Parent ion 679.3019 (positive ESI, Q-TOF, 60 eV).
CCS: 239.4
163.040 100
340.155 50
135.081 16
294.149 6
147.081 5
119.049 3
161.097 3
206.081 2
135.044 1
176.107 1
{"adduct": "[2M+H]+", "neutral_mass": "339.1471", "formula": "C20H21NO4", "smiles": "COc1ccc2c(c1)N(C(=O)c1cccc(CC(=O)O)c1)CCCC2"}
